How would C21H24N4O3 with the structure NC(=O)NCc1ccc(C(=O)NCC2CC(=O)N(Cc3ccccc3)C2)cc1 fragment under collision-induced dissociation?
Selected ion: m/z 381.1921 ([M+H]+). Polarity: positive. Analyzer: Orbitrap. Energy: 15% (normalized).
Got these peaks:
91.054 8 C7H7+
134.060 8 C8H8NO+
177.066 46 C9H9N2O2+
321.160 21 C20H21N2O2+
338.186 100 C20H24N3O2+
364.165 14 C21H22N3O3+
381.192 12 C21H25N4O3+
